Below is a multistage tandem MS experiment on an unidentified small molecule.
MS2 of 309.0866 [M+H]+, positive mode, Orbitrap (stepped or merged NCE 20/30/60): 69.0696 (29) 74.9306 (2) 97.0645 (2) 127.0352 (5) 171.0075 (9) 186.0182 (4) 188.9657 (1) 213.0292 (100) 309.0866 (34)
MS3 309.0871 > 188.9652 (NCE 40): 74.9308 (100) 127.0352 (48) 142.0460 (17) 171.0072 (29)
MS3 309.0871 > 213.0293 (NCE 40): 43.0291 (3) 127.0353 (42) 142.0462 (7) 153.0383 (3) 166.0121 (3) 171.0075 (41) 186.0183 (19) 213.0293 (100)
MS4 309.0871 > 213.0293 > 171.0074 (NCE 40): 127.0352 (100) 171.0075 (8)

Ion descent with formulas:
C15H15F2N2OS+ -(C6H8O)-> C9H7F2N2S+ -(CH2N2)-> C8H5F2S+
Chemical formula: C15H14F2N2OS. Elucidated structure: O=C(Nc1nc(-c2ccc(F)cc2F)cs1)C1CCCC1. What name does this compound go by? N-[4-(2,4-difluorophenyl)-1,3-thiazol-2-yl]cyclopentanecarboxamide.
